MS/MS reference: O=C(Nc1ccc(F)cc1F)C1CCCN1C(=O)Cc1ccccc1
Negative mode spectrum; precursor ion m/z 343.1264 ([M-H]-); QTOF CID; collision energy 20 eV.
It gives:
Strong (> 30 %): [225.0842 [C11H11F2N2O-]]
Medium (5–30 %): [205.0776, 343.1276 [C19H17F2N2O2-]]
Weak (≤ 5 %): [214.0875 [C13H12NO2-], 323.1200 [C19H16FN2O2-]]
